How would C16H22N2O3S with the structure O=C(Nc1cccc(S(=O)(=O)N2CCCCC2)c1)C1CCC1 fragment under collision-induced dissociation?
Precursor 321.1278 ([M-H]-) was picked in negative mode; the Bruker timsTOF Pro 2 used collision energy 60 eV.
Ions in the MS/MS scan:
145.0533(100)
90.0350(99)
173.0852(73)
118.0302(15)
144.0453(3)
